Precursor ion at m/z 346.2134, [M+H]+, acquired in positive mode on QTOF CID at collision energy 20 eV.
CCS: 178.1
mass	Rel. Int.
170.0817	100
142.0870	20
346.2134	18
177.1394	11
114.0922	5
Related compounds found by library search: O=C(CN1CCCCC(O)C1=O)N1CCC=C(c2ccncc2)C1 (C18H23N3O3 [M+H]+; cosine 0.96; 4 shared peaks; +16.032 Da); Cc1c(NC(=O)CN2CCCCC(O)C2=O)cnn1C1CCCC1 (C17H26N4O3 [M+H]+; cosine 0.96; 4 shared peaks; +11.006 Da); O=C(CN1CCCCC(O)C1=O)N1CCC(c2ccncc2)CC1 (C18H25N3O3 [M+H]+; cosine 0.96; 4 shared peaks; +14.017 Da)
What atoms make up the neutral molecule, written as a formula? C19H27N3O3
In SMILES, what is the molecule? Cc1cccc(N2CCN(C(=O)CN3CCCCC(O)C3=O)CC2)c1
Substance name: 3-hydroxy-1-{2-[4-(3-methylphenyl)piperazin-1-yl]-2-oxoethyl}azepan-2-one
